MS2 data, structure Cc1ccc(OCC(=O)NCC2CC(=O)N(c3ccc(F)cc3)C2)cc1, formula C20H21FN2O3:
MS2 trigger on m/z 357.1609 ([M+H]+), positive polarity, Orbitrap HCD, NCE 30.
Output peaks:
44.0493/17 C2H6N+,
93.0695/14 C7H9+,
109.0444/9 C7H6F+,
121.0644/100 C8H9O+,
124.0552/7 C7H7FN+,
133.0644/26 C9H9O+,
135.0437/19 C8H7O2+,
138.0546/62 C7H8NO2+,
138.0709/18 C8H9FN+,
178.0661/21 C10H9FNO+,
192.0816/25 C11H11FNO+,
209.1086/13 C11H14FN2O+,
221.1086/8 C12H14FN2O+,
228.1020/14 C14H14NO2+,
232.1010/18 C13H13FN2O+,
249.1034/10 C13H14FN2O2+,
322.1251/7,
339.1503/50 C20H20FN2O2+,
357.1611/46 C20H22FN2O3+
